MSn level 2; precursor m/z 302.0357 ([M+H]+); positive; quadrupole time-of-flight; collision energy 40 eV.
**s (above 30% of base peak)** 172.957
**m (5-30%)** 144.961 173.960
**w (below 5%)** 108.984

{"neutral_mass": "301.0272", "formula": "C13H13Cl2NO3", "precursor_ion": "C13H14Cl2NO3+", "fragments": "172.957 C7H3Cl2O+, 144.961 C6H3Cl2+", "smiles": "CC1(C(=O)O)CCN(C(=O)c2ccc(Cl)cc2Cl)C1"}
